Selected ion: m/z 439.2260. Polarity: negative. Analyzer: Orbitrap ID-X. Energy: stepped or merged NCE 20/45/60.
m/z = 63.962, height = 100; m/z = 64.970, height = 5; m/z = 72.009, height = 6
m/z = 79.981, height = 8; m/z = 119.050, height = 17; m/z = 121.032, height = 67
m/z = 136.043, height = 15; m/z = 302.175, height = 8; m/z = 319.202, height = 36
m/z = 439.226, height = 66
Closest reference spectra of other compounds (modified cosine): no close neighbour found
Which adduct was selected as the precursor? [M-H]-
What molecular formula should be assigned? C22H36N2O5S
Which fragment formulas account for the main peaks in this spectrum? 319.202 C18H27N2O3-, 121.032 C4H9O2S-, 63.962 O2S-
Class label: Amino acids, peptides, and analogues
Detected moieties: carboxylic acid; secondary amine; sulfonamide; benzene ring; piperidine
Candidate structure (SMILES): CCCCS(=O)(=O)NC(Cc1ccc(OCCCCC2CCNCC2)cc1)C(=O)O
Compound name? tirofiban
